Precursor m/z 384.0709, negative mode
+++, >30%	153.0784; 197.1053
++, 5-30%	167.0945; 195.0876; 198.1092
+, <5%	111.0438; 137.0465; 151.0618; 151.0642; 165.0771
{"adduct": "[M-H]-", "formula": "C15H17ClFN5O2S", "precursor_ion": "C15H16ClFN5O2S-", "smiles": "O=C(Nc1nnc(-c2c(F)cccc2Cl)s1)N1CCN(CCO)CC1", "instrument": "Bruker timsTOF Pro 2", "collision_energy": "60 eV", "ccs": "195.5"}
